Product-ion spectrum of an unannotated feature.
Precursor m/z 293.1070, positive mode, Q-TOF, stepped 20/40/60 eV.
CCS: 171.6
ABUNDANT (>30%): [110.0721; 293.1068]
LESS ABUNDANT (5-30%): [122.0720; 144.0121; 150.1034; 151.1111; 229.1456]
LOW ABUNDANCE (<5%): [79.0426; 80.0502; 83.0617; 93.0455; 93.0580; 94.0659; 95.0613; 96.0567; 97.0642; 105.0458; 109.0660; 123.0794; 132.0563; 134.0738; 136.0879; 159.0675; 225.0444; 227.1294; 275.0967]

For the [M+H]+ case the neutral comes to 293.1070 - 1.0073 = 292.0997 Da.
Considering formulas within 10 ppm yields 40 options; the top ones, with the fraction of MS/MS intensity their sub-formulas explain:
C13H16N4O2S +1.1 ppm, 100%
C10H17FN4O3S -2.8 ppm, 97%
C11H21N2O3PS -4.5 ppm, 100%
C12H21ClN2O2S -5.1 ppm, 99%
Tie-break: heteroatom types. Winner C13H16N4O2S (+1.1 ppm, RDBE 8); runner-up C11H21N2O3PS needs more element kinds.
So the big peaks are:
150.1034 C8H12N3+, loss of C5H5NO2S
144.0121 C5H6NO2S+, loss of C8H11N3
122.0720 C6H8N3+, loss of C7H9NO2S
110.0721 C5H8N3+, loss of C8H9NO2S
80.0502 C5H6N+, loss of C8H11N3O2S
Fragmentation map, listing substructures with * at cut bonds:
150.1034 *Nc1cc(C2CCCC2)[nH]n1
144.0121 *S(=O)(=O)c1cccnc1
80.0502 *c1cccnc1
The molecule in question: N-(5-cyclopentyl-1H-pyrazol-3-yl)pyridine-3-sulfonamide (C13H16N4O2S), SMILES O=S(=O)(Nc1cc(C2CCCC2)[nH]n1)c1cccnc1.
